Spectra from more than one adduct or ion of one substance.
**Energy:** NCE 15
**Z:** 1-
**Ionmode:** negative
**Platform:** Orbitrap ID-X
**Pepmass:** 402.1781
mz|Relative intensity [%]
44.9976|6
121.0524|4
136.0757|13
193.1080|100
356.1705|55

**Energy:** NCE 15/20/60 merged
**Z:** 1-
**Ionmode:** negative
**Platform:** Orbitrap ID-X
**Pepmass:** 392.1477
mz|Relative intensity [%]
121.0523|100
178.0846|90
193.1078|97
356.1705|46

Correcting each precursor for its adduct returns 357.1799 from 402.1781 as [M+HCOO]-, 357.1783 from 392.1477 as [M+Cl]-.
Question: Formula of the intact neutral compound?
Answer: C18H23N5O3
Question: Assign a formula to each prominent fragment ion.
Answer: from the [M+Cl]- precursor, 356.1705 C18H22N5O3-; 193.1078 C9H13N4O-; 178.0846 C8H10N4O-
Question: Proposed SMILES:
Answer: c1(N2CCCC2)nc(OC)ncc1NC(=O)Nc1ccc(OC)cc1C
